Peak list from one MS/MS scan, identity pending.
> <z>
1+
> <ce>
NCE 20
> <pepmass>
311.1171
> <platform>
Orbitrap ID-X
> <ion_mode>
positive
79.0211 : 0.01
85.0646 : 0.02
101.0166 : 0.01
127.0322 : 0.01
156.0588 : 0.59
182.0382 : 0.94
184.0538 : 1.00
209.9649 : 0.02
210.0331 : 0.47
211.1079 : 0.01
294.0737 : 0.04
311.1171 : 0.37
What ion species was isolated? [M+H]+
From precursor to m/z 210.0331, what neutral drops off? C5H11NO
What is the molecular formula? C13H18N4O3S
List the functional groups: lactam, urea, piperazine, thiazole
Which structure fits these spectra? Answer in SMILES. O=C(NC1CCOCC1)N1CCN(c2nccs2)C(=O)C1
Compound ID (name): N-(oxan-4-yl)-3-oxo-4-(1,3-thiazol-2-yl)piperazine-1-carboxamide
